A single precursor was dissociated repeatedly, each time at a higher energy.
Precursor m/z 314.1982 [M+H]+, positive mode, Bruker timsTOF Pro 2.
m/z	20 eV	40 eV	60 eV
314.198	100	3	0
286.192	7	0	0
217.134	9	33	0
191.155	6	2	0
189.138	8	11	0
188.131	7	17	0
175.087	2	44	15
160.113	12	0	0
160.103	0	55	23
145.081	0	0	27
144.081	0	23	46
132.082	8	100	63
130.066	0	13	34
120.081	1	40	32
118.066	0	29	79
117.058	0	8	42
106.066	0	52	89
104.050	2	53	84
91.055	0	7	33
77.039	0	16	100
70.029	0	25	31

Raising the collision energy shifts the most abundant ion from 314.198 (C17H24N5O+) to 77.039 (C6H5+).
Annotated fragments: 217.134 C13H17N2O+; 189.138 C12H17N2+; 188.131 C12H16N2+; 175.087 C10H11N2O+; 160.113 C11H14N+; 144.081 C10H10N+; 132.082 C9H10N+; 130.066 C9H8N+
Give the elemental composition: C17H23N5O
Identify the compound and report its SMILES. CCC1CN(c2ccccc2)CCN1C(=O)c1cnnn1CC
Compound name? 2-ethyl-1-(1-ethyl-1H-1,2,3-triazole-5-carbonyl)-4-phenylpiperazine
